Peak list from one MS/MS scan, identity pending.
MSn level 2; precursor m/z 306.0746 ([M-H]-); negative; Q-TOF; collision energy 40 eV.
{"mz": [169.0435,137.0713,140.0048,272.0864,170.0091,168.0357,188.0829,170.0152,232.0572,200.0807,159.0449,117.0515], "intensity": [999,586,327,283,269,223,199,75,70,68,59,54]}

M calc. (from [M-H]-): 306.0746 + 1.0073 = 307.0819 Da
Formula: C14H17N3OS2, +1.9 ppm, RDBE 8 (one of 57 candidates at 10 ppm).
MS2 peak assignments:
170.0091 C7H8NS2-, loss of C7H8N2O
169.0435 C7H9N2OS-, loss of C7H7NS
168.0357 C7H8N2OS-, loss of C7H8NS
140.0048 C5H4N2OS-, loss of C9H12NS
137.0713 C7H9N2O-, loss of C7H7NS2
Answer: C14H17N3OS2, CCCc1cc(O)nc(SCc2csc(C3CC3)n2)n1
